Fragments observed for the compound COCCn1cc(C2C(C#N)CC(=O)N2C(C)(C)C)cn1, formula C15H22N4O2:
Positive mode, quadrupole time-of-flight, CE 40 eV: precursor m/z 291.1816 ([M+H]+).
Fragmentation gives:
TALL (>30%): m/z 95.0605 109.0398 127.0868 154.0979 158.0717 203.0934 235.1193
MEDIUM (5-30%): m/z 96.0556 122.0714 131.0605 177.0770 186.0664
